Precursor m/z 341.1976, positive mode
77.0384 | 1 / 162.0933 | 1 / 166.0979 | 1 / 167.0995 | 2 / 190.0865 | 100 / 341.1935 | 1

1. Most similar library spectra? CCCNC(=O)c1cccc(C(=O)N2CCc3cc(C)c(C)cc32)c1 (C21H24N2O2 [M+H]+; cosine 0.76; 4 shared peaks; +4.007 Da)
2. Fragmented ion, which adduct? [M+H]+
3. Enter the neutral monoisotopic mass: 340.1899
4. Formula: C19H24N4O2
5. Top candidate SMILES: c1cc(C(=O)NC2CCCC2n2ccnc2)ccc1N1CCOCC1
6. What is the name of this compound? N-[2-(1H-imidazol-1-yl)cyclopentyl]-4-(morpholin-4-yl)benzamide
7. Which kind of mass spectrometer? Bruker timsTOF Pro 2
8. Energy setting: 40 eV
9. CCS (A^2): 189.9
